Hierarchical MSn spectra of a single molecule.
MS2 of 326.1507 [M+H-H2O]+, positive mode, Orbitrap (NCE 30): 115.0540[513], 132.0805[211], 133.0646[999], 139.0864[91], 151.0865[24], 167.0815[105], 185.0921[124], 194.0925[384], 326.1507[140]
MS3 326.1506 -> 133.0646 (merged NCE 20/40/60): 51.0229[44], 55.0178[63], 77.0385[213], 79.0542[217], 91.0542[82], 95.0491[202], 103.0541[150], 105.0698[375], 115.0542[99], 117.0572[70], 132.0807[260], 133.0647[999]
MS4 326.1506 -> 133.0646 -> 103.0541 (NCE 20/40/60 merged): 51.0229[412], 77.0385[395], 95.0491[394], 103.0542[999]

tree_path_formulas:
C18H20N3O3+ -(C9H11N3O2)-> C9H9O+ -(CH2O)-> C8H7+
Q: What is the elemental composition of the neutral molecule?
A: C18H21N3O4
Q: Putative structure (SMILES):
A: O=C(CN1C(=O)NC2(CCCC2)C1=O)NC1c2ccccc2CC1O
